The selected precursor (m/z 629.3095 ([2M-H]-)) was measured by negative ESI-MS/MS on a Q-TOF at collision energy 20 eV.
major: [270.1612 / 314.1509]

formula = C17H21N3O3
precursor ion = C34H41N6O6-
fragments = 314.1509 C17H20N3O3-, 270.1612 C16H20N3O-
rdbe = 9
smiles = c12ccc(C)cc1nc(CNC(=O)C(C(=O)O)C1CCCC1)[nH]2
